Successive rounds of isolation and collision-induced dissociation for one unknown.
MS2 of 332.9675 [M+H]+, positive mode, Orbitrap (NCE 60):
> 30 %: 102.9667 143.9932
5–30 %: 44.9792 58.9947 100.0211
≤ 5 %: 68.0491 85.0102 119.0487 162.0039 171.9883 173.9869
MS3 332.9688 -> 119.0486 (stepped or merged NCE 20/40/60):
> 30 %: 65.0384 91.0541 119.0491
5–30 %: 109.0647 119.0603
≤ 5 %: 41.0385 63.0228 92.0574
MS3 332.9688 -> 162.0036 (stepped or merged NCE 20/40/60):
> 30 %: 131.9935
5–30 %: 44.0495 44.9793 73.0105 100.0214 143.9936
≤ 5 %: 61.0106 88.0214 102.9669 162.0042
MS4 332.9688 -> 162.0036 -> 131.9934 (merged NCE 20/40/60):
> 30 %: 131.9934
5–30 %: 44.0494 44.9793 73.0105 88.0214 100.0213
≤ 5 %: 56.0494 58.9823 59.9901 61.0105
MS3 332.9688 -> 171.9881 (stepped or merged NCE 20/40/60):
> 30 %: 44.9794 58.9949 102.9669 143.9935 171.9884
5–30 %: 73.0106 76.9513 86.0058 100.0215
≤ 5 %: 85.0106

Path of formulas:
C12H11Cl2N2OS2+ -(C6H5Cl2N)-> C6H6NOS2+
Formula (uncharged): C12H10Cl2N2OS2. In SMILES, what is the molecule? Cc1csc(SCC(=O)Nc2c(Cl)cccc2Cl)n1.
